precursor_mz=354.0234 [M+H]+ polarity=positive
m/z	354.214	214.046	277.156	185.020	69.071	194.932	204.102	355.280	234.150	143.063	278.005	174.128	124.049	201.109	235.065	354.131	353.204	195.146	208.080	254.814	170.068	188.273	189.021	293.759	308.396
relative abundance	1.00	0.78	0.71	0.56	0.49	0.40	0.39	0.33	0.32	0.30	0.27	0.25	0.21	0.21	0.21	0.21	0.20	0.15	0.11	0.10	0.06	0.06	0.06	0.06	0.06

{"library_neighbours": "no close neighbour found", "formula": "C12H16ClNO5S2", "fragments": "278.005 C10H13ClNO2S2+, 189.021 C7H9O4S+, 69.071 C5H9+", "groups": "carboxylic acid, sulfonamide, thiophene, aryl chloride", "smiles": "Clc1sc(S(=O)(=O)NCC2(C(=O)O)CCOCC2)cc1C", "instrument": "Bruker timsTOF Pro 2", "collision_energy": "20 eV", "ccs": "252.9"}
